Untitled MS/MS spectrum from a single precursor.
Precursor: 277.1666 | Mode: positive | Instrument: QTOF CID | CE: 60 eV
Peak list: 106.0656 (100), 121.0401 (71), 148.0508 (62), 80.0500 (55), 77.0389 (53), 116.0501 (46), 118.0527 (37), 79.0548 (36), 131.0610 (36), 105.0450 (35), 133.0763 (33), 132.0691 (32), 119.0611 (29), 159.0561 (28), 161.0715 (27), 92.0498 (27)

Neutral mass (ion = [M+H]+): 277.1666 - 1.0073 = 276.1593 Da.
Of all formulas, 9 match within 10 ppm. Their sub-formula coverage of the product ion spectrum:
C11H21FN4O3 -1.6 ppm, 13%
C14H20N4O2 +2.5 ppm, 100%
C12H25N2O3P -3.5 ppm, 13%
C9H21ClN8 +5.6 ppm, 39%
Fragments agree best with C14H20N4O2, which has 7 rings plus double bonds and a +2.5 ppm error.
Consistent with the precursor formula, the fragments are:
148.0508 C7H6N3O+, loss of C7H15NO
121.0401 C6H5N2O+, loss of C8H16N2O
106.0656 C7H8N+, loss of C7H13N3O2
80.0500 C5H6N+, loss of C9H15N3O2
77.0389 C6H5+, loss of C8H16N4O2
Our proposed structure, COCC#CCN1CCCCC1c1[nH]ncc1C(N)=O, matches the formula C14H20N4O2.
